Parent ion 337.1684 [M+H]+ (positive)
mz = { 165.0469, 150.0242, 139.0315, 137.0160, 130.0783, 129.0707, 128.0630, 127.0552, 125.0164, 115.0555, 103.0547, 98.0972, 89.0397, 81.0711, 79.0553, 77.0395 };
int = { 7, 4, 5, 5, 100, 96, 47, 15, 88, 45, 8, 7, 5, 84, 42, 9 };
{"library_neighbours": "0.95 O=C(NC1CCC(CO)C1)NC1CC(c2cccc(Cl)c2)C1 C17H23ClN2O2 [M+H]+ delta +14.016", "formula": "C18H25ClN2O2", "fragments": "130.0783 C10H10+; 129.0707 C10H9+; 125.0164 C7H6Cl+", "rdbe": "7", "groups": "methoxy, urea, benzene ring, aryl chloride", "smiles": "COC1CCC(NC(=O)NC2CC(c3ccc(Cl)cc3)C2)CC1", "instrument": "Bruker timsTOF Pro 2", "collision_energy": "60 eV", "ccs": "191.2"}
